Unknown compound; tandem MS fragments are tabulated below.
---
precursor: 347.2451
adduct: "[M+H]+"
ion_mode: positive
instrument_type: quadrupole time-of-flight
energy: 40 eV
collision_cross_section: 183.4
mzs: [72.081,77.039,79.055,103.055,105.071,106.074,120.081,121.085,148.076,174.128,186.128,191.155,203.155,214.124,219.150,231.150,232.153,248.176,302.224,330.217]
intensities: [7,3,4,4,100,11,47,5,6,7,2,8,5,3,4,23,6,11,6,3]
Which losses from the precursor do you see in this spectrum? CH3NO (formamide (or NH3 + CO)) to 302.224
What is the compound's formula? C19H30N4O2
What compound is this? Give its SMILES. CC(C)C(N)C(=O)NCc1cccc(CN2CCCC(C(N)=O)C2)c1
Identify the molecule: 1-[(3-{[(2S)-2-amino-3-methylbutanamido]methyl}phenyl)methyl]piperidine-3-carboxamide
